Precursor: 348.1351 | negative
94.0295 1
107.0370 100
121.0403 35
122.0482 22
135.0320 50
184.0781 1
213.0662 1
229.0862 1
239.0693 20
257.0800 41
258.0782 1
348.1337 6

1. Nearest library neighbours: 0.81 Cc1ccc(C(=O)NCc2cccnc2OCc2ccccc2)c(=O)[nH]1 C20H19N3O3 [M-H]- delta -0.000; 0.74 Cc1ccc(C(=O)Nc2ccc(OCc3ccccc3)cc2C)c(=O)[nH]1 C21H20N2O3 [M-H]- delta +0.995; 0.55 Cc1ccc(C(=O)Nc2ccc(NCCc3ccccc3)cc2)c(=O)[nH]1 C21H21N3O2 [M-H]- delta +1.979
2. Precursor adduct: [M-H]-
3. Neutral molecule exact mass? 349.1426
4. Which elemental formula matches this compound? C20H19N3O3
5. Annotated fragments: 257.0800 C13H11N3O3-; 135.0320 C7H5NO2-; 107.0370 C6H5NO-
6. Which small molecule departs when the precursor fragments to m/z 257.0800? C7H7
7. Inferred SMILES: Cc1ccc(C(=O)NCc2ccnc(OCc3ccccc3)c2)c(=O)[nH]1
8. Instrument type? Bruker timsTOF Pro 2
9. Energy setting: 40 eV
10. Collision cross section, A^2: 201.9
